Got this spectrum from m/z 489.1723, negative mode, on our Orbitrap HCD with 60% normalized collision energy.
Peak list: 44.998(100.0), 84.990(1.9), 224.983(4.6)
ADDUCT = [M+HCOO]-
FORMULA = C21H25FN6O2S
SMILES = CCn1nc(C)c(S(=O)(=O)N(C)C2CN(c3ccc(-c4ccc(F)cc4)nn3)C2)c1C
